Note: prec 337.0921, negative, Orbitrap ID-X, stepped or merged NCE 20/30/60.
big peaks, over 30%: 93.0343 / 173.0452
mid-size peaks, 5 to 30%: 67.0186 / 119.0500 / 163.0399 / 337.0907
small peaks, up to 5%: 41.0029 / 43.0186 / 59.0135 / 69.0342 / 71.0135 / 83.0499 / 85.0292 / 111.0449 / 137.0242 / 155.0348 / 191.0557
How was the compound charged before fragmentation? [M-H]-
MONOISOTOPIC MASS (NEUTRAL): 338.1002
Any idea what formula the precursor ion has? C16H17O8-
Top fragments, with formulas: 173.0452 C7H9O5-, 163.0399 C9H7O3-, 155.0348 C7H7O4-, 137.0242 C7H5O3-, 119.0500 C8H7O-, 111.0449 C6H7O2-, 93.0343 C6H5O-, 67.0186 C4H3O-
Deduce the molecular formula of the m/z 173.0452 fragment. C7H9O5-
Precursor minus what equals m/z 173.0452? C9H8O3
Hallmark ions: 163.0399 = coumarate; 59.0135 = acetate or sugar cross-ring ion
State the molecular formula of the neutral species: C16H18O8
Calculate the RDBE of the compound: 8
Classification: Organooxygen compounds / Alcohols and polyols
NP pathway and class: Shikimates and Phenylpropanoids / Phenylpropanoids (C6-C3)
What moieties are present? carboxylic acid; ester; phenol; alcohol; benzene ring
Top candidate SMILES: O=C(C=Cc1ccc(O)cc1)OC1C(O)CC(O)(C(=O)O)CC1O
Which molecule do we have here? 4-p-Coumaroylquinic acid
Organisms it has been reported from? Malus pumila, Malus domestica and 1 more
